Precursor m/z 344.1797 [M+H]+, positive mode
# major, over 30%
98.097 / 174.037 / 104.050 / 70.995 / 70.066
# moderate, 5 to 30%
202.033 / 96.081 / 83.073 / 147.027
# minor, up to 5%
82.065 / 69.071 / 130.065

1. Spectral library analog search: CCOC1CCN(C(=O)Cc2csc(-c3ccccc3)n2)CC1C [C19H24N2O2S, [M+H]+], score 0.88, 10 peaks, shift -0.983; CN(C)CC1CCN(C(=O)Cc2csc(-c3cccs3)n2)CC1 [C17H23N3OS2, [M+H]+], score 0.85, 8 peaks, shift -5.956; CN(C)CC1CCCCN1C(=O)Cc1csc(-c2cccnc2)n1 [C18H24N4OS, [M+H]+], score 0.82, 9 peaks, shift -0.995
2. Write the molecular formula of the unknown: C19H25N3OS
3. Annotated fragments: 174.037 C10H8NS+, 98.097 C6H12N+, 70.066 C4H8N+
4. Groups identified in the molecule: amide; tertiary amine; benzene ring; piperidine; thiazole
5. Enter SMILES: CCN(C(=O)Cc1csc(-c2ccccc2)n1)C1CCN(C)CC1
6. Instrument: Bruker timsTOF Pro 2
7. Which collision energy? 60 eV
8. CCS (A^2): 181.8
